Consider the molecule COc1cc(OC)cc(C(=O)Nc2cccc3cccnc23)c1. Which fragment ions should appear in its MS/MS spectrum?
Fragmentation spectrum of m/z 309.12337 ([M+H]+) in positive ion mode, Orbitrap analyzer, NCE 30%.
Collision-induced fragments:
ABUNDANT, above 30% of base peak: 165.05453 [C9H9O3+]
LESS ABUNDANT, 5-30%: 155.07014,291.11304 [C18H15N2O2+]
